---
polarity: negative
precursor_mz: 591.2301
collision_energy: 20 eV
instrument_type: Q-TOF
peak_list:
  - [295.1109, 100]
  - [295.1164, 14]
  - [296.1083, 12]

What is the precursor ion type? [2M-H]-
Molecular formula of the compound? C14H20N2O3S
Note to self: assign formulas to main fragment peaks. 295.1109 C14H19N2O3S-
